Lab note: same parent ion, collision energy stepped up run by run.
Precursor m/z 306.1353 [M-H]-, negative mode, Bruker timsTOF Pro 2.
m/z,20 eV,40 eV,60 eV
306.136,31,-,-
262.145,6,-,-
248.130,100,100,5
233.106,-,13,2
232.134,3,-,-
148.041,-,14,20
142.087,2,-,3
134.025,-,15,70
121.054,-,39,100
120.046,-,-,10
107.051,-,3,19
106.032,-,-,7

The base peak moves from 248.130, C14H18NO3-, at the lowest energy to 121.054, C7H7NO-, at the highest.
fragments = 248.130 C14H18NO3-; 233.106 C13H15NO3-; 148.041 C8H6NO2-; 134.025 C7H4NO2-; 121.054 C7H7NO-; 120.046 C7H6NO-; 107.051 C7H7O-
formula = C16H21NO5
smiles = Cc1cc(OCC(=O)O)ccc1NC(=O)C1(C)CCCOC1
